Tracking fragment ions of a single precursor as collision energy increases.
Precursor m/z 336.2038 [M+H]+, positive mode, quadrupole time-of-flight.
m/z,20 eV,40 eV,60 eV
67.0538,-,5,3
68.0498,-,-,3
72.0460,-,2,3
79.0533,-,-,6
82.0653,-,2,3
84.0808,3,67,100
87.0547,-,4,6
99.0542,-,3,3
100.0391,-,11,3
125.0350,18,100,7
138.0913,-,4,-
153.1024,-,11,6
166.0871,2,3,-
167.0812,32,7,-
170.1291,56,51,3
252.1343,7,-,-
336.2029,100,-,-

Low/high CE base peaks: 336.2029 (C16H26N5O3+) / 84.0808 (C5H10N+).
Q: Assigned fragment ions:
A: 170.1291 C8H16N3O+; 167.0812 C8H11N2O2+; 153.1024 C8H13N2O+; 125.0350 C5H5N2O2+; 84.0808 C5H10N+
Q: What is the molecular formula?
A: C16H25N5O3
Q: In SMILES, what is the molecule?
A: CC(C)c1noc(CCC(=O)N2CCCC(N3CCNC3=O)C2)n1
Q: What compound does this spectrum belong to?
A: 1-(1-{3-[3-(propan-2-yl)-1,2,4-oxadiazol-5-yl]propanoyl}piperidin-3-yl)imidazolidin-2-one
